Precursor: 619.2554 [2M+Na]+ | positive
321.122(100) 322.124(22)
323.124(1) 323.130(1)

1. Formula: C17H18N2O3
2. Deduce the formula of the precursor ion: C34H36N4NaO6+
3. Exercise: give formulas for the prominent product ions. 321.122 C17H18N2NaO3+
4. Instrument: Bruker timsTOF Pro 2
5. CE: 20/40/60 eV combined
6. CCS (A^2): 238.9
